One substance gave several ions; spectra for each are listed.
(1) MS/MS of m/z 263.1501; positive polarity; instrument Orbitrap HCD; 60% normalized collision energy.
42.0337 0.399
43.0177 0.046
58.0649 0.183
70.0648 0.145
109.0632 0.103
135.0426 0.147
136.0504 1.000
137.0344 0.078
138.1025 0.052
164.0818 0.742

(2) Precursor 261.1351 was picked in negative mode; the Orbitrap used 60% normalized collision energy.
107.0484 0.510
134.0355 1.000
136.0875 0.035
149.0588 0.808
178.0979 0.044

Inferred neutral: 262.1428 from 263.1501 as [M+H]+; 262.1424 from 261.1351 as [M-H]-
Q: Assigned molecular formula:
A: C13H18N4O2
Q: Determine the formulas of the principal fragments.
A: from the [M-H]- precursor, 178.0979 C9H12N3O-, 149.0588 C7H7N3O-, 136.0875 C7H10N3-, 134.0355 C6H4N3O-, 107.0484 C5H5N3-
Q: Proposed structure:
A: CCN(C(C)=O)c1ccc(NC(=O)NC2CC2)cn1
